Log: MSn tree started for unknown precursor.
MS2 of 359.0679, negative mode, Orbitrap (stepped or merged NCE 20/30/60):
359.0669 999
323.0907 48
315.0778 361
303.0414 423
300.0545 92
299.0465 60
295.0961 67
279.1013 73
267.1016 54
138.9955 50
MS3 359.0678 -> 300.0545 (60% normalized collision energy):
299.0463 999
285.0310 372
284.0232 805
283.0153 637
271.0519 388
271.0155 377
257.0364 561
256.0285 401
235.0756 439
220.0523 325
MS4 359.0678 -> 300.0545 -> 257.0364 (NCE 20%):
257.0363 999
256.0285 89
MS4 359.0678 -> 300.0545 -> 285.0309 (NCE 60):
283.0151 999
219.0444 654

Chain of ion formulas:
C19H16ClO5- -(C2H3O2)-> C17H13ClO3- -(C2H3O)-> C15H10ClO2-
C19H16ClO5- -(C2H3O2)-> C17H13ClO3- -(CH3)-> C16H10ClO3-
What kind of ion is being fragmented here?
[M-H]-
Formula:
C19H17ClO5
How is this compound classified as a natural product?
Polyketides > Aromatic polyketides > Depsidones
Structure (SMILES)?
CC=C(C)c1cc(O)c(C)c2c1Oc1cc(O)c(Cl)c(C)c1C(=O)O2
State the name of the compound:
2-Chlorounguinol
Family-level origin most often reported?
Trichocomaceae
